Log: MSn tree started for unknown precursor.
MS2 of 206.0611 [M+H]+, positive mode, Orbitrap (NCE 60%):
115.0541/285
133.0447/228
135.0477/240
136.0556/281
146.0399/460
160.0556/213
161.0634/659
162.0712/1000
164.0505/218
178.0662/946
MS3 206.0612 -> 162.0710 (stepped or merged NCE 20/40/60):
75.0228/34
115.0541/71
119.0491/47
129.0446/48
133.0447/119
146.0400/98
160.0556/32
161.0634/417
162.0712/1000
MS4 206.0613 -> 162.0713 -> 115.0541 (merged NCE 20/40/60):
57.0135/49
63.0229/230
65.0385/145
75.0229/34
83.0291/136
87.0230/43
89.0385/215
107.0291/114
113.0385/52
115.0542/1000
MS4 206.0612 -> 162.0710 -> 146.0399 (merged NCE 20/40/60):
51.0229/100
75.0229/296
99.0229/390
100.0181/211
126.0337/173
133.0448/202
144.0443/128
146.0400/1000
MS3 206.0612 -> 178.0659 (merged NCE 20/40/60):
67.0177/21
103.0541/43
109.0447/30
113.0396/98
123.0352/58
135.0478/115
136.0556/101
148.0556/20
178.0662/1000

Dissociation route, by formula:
C11H9FNO2+ -(CO2)-> C10H9FN+ -(CH2FN)-> C9H7+
C11H9FNO2+ -(CO2)-> C10H9FN+ -(CH4)-> C9H5FN+
C11H9FNO2+ -(CO)-> C10H9FNO+
- Which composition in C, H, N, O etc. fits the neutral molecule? C11H8FNO2
- Name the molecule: 7-fluoro-2-methylquinoline-4-carboxylic acid
- Connectivity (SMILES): Cc1cc(C(=O)O)c2ccc(F)cc2n1
